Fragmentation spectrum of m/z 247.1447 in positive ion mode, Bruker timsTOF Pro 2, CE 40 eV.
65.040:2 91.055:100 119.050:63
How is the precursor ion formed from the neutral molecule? [M+H]+. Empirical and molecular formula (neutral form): C14H18N2O2. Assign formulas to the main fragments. 119.050 C8H7O+, 91.055 C7H7+. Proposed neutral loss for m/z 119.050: C6H12N2O. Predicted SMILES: Cc1ccccc1C(=O)N(C)C1CCN(C)C1=O.
